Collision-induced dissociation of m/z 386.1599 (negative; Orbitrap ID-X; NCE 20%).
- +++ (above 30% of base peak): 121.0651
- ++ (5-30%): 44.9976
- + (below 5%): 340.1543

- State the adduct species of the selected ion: [M+HCOO]-
- What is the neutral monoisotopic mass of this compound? 341.1627
- Possible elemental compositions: C10H25Cl2N9 (+2.1 ppm), C20H23NO4 (-3.0 ppm), C14H28ClNO6 (+3.5 ppm), C18H22F3NO2 (+4.2 ppm), C13H23N7O2S (-5.0 ppm); 21 CHNOPSFCl formulas within 5 ppm
- Formula: C20H23NO4
- Write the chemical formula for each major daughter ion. 340.1543 C20H22NO4-; 44.9976 CHO2-
- Which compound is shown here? methyl 3-{[4-(2,4-dimethylphenoxy)butanoyl]amino}benzoate
- Connectivity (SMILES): COC(=O)c1cccc(NC(=O)CCCOc2ccc(C)cc2C)c1
